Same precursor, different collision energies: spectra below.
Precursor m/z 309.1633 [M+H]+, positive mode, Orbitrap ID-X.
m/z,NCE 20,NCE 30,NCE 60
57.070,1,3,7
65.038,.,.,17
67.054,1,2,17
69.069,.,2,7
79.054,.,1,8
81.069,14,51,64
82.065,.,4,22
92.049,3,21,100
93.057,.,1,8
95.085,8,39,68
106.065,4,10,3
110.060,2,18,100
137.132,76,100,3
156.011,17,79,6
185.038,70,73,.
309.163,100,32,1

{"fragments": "185.038 C7H9N2O2S+; 156.011 C6H6NO2S+; 137.132 C10H17+; 95.085 C7H11+; 92.049 C6H6N+; 82.065 C5H8N+; 81.069 C6H9+; 67.054 C5H7+", "formula": "C16H24N2O2S", "class": "Benzene and substituted derivatives / Benzenesulfonamides", "smiles": "c1ccc(S(=O)(=O)N2CC3(C)CC2CC(C)(C)C3)cc1N", "name": "3-[(1,3,3-trimethyl-6-azabicyclo[3.2.1]oct-6-yl)sulfonyl]phenylamine"}
